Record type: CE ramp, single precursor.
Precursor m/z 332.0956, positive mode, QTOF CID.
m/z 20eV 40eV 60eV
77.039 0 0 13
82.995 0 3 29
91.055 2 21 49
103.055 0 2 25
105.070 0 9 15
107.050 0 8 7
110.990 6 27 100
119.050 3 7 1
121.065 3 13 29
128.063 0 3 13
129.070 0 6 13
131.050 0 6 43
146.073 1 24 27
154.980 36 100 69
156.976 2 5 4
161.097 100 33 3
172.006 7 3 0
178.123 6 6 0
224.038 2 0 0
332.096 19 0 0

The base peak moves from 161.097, C11H13O+, at the lowest energy to 110.990, C5H3OS+, at the highest.
ADDUCT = [M+H]+
FORMULA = C17H17NO4S
SMILES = COc1ccccc1C1(CNC(=O)c2ccc(C(=O)O)s2)CC1
